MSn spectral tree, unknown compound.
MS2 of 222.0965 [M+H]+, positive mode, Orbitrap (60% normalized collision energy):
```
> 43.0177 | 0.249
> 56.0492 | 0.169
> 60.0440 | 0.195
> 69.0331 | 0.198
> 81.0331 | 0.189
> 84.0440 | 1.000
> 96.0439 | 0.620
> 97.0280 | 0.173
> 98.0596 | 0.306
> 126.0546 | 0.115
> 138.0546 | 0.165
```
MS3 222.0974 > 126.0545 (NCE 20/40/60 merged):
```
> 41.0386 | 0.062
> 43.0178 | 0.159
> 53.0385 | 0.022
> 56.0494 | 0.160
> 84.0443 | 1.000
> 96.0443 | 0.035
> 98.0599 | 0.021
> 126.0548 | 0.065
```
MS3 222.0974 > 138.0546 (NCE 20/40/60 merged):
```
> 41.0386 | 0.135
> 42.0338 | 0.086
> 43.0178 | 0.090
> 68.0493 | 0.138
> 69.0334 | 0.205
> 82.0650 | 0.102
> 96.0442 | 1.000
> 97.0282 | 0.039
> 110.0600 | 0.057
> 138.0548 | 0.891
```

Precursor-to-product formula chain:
C8H16NO6+ -(C2H8O4)-> C6H8NO2+
C8H16NO6+ -(CH8O4)-> C7H8NO2+
formula: C8H15NO6
smiles: CC(=O)NC(C=O)C(O)C(O)C(O)CO
